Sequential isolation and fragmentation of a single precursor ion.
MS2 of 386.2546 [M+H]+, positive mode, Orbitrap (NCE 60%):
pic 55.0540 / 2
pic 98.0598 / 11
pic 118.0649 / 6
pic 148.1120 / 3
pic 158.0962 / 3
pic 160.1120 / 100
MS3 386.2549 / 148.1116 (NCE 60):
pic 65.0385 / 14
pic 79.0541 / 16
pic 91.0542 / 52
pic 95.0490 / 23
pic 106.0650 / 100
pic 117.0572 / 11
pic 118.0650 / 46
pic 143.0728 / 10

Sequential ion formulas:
C21H32N5O2+, minus C11H18N4O2 gives C10H14N+
1. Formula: C21H31N5O2
2. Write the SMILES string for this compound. O=C(NCc1ccccc1N1CCCC1)N1CCN(C(=O)N2CCCC2)CC1
